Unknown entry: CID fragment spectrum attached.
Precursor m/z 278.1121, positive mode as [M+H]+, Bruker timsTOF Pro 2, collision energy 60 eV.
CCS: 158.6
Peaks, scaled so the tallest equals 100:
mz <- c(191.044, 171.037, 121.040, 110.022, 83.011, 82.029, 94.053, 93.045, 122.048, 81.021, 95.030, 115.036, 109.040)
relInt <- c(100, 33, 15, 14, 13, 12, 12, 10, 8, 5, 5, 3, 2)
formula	C11H14F3N3O2
smiles	Cc1nn(CC(F)(F)F)cc1C(=O)N1CCC(O)C1
